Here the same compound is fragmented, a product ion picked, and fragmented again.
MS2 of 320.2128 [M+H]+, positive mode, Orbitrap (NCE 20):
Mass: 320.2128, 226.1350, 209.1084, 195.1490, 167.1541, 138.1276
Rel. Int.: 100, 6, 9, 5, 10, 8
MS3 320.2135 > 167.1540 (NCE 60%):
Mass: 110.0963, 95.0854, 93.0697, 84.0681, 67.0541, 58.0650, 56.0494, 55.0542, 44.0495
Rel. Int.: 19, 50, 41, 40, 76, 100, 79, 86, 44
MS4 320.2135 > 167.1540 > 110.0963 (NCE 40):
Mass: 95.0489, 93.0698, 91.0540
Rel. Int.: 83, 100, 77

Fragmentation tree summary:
C18H27FN3O+ -(C8H8FNO)-> C10H19N2+ -(C3H7N)-> C7H12N+
Question: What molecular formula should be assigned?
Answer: C18H26FN3O
Question: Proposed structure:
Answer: O=C(CN1CCNCC12CCCCC2)NCc1ccc(F)cc1
